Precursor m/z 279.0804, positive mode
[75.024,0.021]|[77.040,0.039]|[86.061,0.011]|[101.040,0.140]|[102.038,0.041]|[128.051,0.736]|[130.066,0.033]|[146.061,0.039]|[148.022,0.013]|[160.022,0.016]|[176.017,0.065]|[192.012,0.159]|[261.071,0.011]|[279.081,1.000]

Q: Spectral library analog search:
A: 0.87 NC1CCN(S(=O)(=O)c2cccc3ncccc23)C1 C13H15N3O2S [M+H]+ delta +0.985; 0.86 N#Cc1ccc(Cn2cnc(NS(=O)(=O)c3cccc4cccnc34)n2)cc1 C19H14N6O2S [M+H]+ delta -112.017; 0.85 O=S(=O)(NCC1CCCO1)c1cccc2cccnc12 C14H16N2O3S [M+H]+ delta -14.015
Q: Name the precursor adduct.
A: [M+H]+
Q: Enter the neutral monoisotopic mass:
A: 278.0725
Q: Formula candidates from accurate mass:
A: C13H11F5O (+0.4 ppm), C7H13F3N2O6 (+2.0 ppm), C13H14N2O3S (+2.2 ppm); 42 CHNOPSFCl formulas within 10 ppm
Q: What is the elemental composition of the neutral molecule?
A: C13H14N2O3S
Q: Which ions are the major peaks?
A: 192.012 C9H6NO2S+; 176.017 C9H6NOS+; 128.051 C9H6N+
Q: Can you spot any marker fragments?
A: 77.040 = phenyl
Q: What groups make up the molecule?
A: alcohol; sulfonamide; benzene ring; pyridine; pyrrolidine
Q: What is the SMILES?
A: O=S(=O)(c1cccc2cccnc12)N1CCC(O)C1
Q: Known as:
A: (3R)-1-(quinoline-8-sulfonyl)pyrrolidin-3-ol
Q: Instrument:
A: Bruker timsTOF Pro 2
Q: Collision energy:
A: stepped 20/40/60 eV
Q: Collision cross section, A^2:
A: 157.0
